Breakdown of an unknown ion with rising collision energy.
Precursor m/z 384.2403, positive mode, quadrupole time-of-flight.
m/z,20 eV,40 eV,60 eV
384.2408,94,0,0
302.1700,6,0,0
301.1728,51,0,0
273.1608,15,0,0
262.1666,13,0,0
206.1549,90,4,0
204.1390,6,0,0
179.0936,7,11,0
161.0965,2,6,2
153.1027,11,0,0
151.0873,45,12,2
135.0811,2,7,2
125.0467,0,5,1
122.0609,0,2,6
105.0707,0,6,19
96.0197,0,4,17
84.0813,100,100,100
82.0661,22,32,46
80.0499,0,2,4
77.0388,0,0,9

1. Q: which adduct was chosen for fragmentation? [M+H]+
2. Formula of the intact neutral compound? C21H29N5O2
3. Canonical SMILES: Cc1ccc(C)c(OC2CCN(C(=O)c3cn(C4CCNCC4)nn3)CC2)c1
